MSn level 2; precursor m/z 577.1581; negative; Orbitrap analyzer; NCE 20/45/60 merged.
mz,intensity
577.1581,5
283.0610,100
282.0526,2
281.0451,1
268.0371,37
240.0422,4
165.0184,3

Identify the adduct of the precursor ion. [M-H]-
Formula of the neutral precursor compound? C27H30O14
Which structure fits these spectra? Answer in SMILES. COc1cc(OC2OC(COC3OCC(O)C(O)C3O)C(O)C(O)C2O)c2c(=O)cc(-c3ccc(O)cc3)oc2c1
Identify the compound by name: Yuankanin
